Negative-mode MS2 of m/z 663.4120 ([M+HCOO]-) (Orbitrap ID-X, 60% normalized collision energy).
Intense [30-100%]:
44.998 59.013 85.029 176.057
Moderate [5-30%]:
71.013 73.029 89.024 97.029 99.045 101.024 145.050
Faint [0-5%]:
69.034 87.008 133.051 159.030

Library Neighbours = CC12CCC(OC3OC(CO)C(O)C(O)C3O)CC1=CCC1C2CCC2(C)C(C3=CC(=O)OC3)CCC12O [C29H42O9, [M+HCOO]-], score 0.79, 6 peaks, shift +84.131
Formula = C36H58O8
Fragments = 159.030 C6H7O5-, 133.051 C5H9O4-, 87.008 C3H3O3-, 44.998 CHO2-
Class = Lipids and lipid-like molecules > Prenol lipids
Np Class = Terpenoids / Triterpenoids
Groups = alcohol, glycoside
Name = Prosapogenin D
Smiles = CC1OC(OC2CCC3(C)C(CCC4(C)C3C=CC3=C5CC(C)(C)CCC5(CO)C(O)CC34C)C2(C)CO)C(O)C(O)C1O
Reported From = Bupleurum chinense, Bupleurum smithii
